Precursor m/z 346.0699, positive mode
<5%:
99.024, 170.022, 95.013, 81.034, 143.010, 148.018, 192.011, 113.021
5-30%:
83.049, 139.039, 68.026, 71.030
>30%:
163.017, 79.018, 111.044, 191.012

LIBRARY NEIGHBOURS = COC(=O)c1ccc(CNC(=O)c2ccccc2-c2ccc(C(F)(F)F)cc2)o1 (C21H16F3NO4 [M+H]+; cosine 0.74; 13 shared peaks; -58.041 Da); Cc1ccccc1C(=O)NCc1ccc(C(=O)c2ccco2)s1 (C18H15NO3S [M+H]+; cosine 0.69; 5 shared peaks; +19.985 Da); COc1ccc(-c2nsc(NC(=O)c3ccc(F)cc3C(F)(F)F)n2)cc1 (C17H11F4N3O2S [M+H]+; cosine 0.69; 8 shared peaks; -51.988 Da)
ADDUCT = [M+H]+
FORMULA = C15H11F4NO4
RDBE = 9
NAME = methyl 5-({[4-fluoro-2-(trifluoromethyl)phenyl]formamido}methyl)furan-2-carboxylate
SMILES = COC(=O)c1ccc(CNC(=O)c2ccc(F)cc2C(F)(F)F)o1
INSTRUMENT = Bruker timsTOF Pro 2
COLLISION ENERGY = 60 eV
CCS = 172.5
